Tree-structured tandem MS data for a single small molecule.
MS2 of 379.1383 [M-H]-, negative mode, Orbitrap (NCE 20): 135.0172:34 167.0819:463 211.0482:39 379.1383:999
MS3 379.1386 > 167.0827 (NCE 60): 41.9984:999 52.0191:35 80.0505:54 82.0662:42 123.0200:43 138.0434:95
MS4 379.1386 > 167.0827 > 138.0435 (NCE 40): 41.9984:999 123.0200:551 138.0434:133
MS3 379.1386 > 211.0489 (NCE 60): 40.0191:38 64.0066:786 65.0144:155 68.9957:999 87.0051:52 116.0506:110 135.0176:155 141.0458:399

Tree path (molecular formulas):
C18H18F3N4O2- -(C10H7F3N2)-> C8H11N2O2- -(C2H5)-> C6H6N2O2-
C18H18F3N4O2- -(C8H12N2O2)-> C10H6F3N2-
From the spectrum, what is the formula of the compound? C18H19F3N4O2. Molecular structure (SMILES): CNC(=O)C1(NC(=O)c2cccc(-n3nccc3C(F)(F)F)c2)CCCC1.
